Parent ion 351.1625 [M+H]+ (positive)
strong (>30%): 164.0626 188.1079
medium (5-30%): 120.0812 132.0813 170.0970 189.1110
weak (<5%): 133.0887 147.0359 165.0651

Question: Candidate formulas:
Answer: C17H20F2N4O2 (-0.6 ppm), C20H19FN4O (+2.7 ppm), C10H17F3N10O (+3.8 ppm), C18H29Cl2FO (-7.8 ppm); 61 CHNOPSFCl formulas within 10 ppm
Question: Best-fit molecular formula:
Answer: C20H19FN4O
Question: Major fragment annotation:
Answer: 188.1079 C12H14NO+, 164.0626 C8H7FN3+, 132.0813 C9H10N+, 120.0812 C8H10N+
Question: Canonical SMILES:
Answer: CC(Nc1ncnc2c(F)cccc12)c1ccc(N2CCCC2=O)cc1
Question: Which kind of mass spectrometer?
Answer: Bruker timsTOF Pro 2
Question: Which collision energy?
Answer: stepped 20/40/60 eV
Question: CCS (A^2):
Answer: 190.9
